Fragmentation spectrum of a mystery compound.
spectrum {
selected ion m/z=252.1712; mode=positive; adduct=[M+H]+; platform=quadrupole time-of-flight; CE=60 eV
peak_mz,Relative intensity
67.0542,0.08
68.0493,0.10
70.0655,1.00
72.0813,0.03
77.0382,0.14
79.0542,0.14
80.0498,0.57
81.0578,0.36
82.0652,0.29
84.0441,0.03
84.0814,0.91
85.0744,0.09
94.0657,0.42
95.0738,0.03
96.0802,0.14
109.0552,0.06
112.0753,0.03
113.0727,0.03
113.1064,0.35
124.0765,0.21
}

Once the [M+H]+ adduct is accounted for, M = 252.1712 - 1.0073 = 251.1639 Da.
Filtering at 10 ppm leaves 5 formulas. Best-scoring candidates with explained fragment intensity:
C13H21N3O2 +2.2 ppm, 90%
C10H22FN3O3 -2.4 ppm, 40%
C11H26NO3P -4.4 ppm, 39%
C12H26ClNO2 -5.1 ppm, 1%
C8H22ClN7 +5.6 ppm, 39%
The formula C13H21N3O2 best accounts for the observed fragments, at +2.2 ppm and RDBE 5.
Sub-formulas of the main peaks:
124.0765 C7H10NO+, loss of C6H12N2O
113.1064 C6H13N2+, loss of C7H9NO2
96.0802 C6H10N+, loss of C7H12N2O2
94.0657 C6H8N+, loss of C7H14N2O2
84.0814 C5H10N+, loss of C8H12N2O2
82.0652 C5H8N+, loss of C8H14N2O2
81.0578 C5H7N+, loss of C8H15N2O2
80.0498 C5H6N+, loss of C8H16N2O2
70.0655 C4H8N+, loss of C9H14N2O2
Substructure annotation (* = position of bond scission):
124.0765 *Cc1ncc(C(C)C)o1
Taken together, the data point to (3S)-3-methyl-4-{[5-(propan-2-yl)-1,3-oxazol-2-yl]methyl}-1,4-diazepan-2-one (C13H21N3O2; CC(C)c1cnc(CN2CCCNC(=O)C2C)o1).
